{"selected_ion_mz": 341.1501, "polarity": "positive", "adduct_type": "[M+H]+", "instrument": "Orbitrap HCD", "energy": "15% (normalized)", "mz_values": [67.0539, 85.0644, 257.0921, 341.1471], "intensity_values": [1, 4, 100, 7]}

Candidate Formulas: C11H22ClFN6O3 (+0.7 ppm), C19H20N2O4 (+1.5 ppm), C9H18F2N8O4 (+2.7 ppm), C9H21FN8O3S (-3.9 ppm), C13H21N6O3P (+4.6 ppm); 27 CHNOPSFCl formulas within 5 ppm
Formula: C19H20N2O4
Groups: amide, ketone, benzene ring, pyridine
Smiles: CC(=O)c1ccc(NC(=O)c2ccnc(OC3CCOCC3)c2)cc1
